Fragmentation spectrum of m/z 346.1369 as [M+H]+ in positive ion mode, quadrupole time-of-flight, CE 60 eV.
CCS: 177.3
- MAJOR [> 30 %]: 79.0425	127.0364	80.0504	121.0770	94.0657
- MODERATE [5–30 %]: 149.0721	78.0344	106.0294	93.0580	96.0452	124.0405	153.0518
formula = C18H17F2N3O2
smiles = O=C(Cc1cccc(F)c1F)N1CCN(C(=O)c2ccncc2)CC1
